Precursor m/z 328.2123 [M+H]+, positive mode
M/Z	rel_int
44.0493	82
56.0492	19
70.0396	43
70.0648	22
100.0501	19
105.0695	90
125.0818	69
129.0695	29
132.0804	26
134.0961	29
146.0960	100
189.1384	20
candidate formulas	C13H25F4N5 (+1.3 ppm), C18H25N5O (-2.7 ppm), C10H27ClFN9 (-3.6 ppm); 10 CHNOPSFCl formulas within 5 ppm
formula	C18H25N5O
smiles	O=C1NCCCN(Cc2ncnn2C(C)C)C1Cc1ccccc1
instrument	Orbitrap ID-X
collision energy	NCE 60%
